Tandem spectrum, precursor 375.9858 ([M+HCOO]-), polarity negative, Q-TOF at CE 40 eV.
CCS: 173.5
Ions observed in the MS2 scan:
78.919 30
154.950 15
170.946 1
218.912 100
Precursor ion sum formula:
C13H15BrNO5S-
For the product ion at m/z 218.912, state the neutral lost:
C7H11NO3
Write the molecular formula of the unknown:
C12H14BrNO3S
Total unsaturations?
6
Functional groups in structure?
amide, sulfone, benzene ring, aryl bromide
Translate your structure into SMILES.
O=C(CCS(=O)(=O)c1cccc(Br)c1)NC1CC1
